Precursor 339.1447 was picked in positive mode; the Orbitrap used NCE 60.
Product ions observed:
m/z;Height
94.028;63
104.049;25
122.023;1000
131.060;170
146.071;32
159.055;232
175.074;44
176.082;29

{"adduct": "[M+H]+", "formula": "C18H18N4O3", "smiles": "CC(C)Oc1ccc(C(=O)NCc2nccnc2-c2ccco2)cn1"}
